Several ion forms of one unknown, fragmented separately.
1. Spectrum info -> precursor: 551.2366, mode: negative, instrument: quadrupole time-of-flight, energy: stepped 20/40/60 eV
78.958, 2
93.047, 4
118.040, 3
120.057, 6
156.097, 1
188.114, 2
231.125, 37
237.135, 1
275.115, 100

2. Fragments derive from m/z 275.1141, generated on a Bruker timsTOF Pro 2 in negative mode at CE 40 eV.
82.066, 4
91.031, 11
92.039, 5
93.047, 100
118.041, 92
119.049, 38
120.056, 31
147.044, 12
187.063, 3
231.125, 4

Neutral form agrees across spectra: 276.1219 from 551.2366 as [2M-H]-, 276.1214 from 275.1141 as [M-H]-.
- Formula: C13H16N4O3
- What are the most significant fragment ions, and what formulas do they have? from the [2M-H]- precursor, 275.115 C13H15N4O3-, 231.125 C12H15N4O-, 120.057 C6H6N3-
- Annotated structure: CCCCC(NC(=O)c1cnc2cccnn12)C(=O)O
